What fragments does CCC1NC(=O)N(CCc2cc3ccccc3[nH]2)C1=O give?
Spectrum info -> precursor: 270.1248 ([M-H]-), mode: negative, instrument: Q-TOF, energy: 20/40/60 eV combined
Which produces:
S, over 30%: 127.051; 270.126 | M, 5 to 30%: 130.067; 241.086 | W, up to 5%: 129.058; 142.066; 226.134
Collision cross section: 164.8
